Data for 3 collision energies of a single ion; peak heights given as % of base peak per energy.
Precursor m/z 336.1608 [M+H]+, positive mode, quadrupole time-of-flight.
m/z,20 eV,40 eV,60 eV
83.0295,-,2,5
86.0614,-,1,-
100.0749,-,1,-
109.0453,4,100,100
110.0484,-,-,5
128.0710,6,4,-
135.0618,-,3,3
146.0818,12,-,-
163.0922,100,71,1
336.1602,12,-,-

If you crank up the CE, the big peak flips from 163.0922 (C11H12F+) to 109.0453 (C7H6F+).
Fragments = 163.0922 C11H12F+; 146.0818 C6H12NO3+; 109.0453 C7H6F+
Formula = C18H22FNO4
Smiles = O=C(O)CC1CN(C(=O)C2(c3cccc(F)c3)CCCC2)CCO1
